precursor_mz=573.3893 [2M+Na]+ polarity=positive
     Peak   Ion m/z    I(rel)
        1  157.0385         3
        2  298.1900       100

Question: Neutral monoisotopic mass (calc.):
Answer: 275.1998
Question: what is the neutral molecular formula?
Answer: C16H25N3O
Question: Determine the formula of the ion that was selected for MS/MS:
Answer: C32H50N6NaO2+
Question: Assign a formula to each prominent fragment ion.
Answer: 298.1900 C16H25N3NaO+
Question: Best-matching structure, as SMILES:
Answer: CC(C)(C)CC1CCCN1C(=O)NCc1ccccn1
Question: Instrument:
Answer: Bruker timsTOF Pro 2
Question: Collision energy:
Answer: stepped 20/40/60 eV
Question: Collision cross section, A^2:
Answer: 241.4
